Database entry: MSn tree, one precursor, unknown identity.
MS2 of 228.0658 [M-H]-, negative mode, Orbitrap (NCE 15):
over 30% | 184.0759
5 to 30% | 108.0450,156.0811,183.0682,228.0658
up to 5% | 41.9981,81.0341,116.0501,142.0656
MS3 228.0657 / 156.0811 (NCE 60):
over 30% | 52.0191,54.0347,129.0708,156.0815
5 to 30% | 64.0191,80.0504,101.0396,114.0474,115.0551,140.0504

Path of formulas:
C13H10NO3-, minus C2O3 gives C11H10N-
FORMULA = C13H11NO3
SMILES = O=C(O)c1c(-c2ccccc2)noc1C1CC1
